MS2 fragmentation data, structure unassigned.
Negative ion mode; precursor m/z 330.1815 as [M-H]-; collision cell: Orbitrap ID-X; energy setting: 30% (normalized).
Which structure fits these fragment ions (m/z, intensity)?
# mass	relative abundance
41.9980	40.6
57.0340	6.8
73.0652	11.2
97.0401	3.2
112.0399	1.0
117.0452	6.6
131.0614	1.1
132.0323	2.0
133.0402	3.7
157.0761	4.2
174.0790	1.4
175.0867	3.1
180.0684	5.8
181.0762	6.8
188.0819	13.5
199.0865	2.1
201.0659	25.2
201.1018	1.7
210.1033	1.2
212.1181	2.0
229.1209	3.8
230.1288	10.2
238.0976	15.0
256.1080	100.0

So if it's [M-H]-, the molecule itself is 330.1815 + 1.0073 = 331.1888 Da.
Even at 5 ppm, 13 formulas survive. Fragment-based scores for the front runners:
C11H22FN9O2 +2.2 ppm, 84%
C18H25N3O3 -2.5 ppm, 93%
C9H27FN7O3P -2.8 ppm, 89%
Formula C18H25N3O3 matches the most product ion signal (-2.5 ppm, 8 rings plus double bonds).
Taking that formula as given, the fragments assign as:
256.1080 C14H14N3O2-, loss of C4H10O
238.0976 C14H12N3O-, loss of C4H12O2
201.0659 C11H9N2O2-, loss of C7H15NO
188.0819 C10H10N3O-, loss of C8H14O2
41.9980 CNO-, loss of C17H24N2O2; cyanate
Structural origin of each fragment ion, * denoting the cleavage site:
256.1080 *C(=O)N1CC(Nc2ccccc2NC(=O)C2CC2)C1
Best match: CC(C)(C)OC(=O)N1CC(Nc2ccccc2NC(=O)C2CC2)C1 [C18H25N3O3]
